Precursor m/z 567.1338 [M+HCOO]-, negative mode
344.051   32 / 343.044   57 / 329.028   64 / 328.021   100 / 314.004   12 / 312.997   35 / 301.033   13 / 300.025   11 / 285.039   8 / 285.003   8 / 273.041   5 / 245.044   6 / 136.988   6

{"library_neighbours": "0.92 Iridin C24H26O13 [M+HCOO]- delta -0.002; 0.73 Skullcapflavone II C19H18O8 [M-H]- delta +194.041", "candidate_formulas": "C15H31ClF4N4O5S2 (-0.9 ppm), C22H24F6N4S2 (+1.8 ppm), C24H26O13 (-3.3 ppm), C17H25ClF5N6O3P (+4.1 ppm); 284 CHNOPSFCl formulas within 5 ppm", "formula": "C24H26O13", "fragments": "344.051 C17H12O8-; 343.044 C17H11O8-; 301.033 C15H9O7-; 300.025 C15H8O7-; 245.044 C13H9O5-", "class": "Isoflavonoids / Isoflavonoid O-glycosides", "groups": "phenol; alcohol; methoxy; glycoside; benzene ring", "smiles": "COc1cc(OC)c(-c2coc3cc(OC4OC(CO)C(O)C(O)C4O)c(OC)c(O)c3c2=O)cc1O", "instrument": "Orbitrap ID-X", "collision_energy": "NCE 60%"}
